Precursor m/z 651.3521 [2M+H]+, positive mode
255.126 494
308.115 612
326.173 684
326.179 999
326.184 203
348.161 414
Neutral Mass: 325.1712
Formula: C17H27NO3S
Instrument: Bruker timsTOF Pro 2
Collision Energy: 20/40/60 eV combined
Ccs: 254.9
